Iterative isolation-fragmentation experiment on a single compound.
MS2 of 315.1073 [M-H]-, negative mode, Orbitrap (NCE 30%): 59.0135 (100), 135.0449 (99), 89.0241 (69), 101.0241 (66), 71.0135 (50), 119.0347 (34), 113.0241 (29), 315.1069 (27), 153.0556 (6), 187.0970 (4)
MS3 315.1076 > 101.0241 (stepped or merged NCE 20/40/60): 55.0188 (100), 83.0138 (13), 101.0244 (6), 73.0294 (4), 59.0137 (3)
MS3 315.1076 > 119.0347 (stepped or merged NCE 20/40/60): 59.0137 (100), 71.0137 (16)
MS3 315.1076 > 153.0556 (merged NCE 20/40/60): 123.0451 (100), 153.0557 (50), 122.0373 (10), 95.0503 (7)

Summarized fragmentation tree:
C14H19O8- -(C10H14O5)-> C4H5O3-
C14H19O8- -(C10H12O4)-> C4H7O4-
C14H19O8- -(C6H10O5)-> C8H9O3-
Which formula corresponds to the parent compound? C14H20O8
Biosynthetic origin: Shikimates and Phenylpropanoids; Phenylethanoids (C6-C2)
Report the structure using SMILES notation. OCC1OC(OCCc2ccc(O)c(O)c2)C(O)C(O)C1O
Record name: dopaol beta-D-glucoside
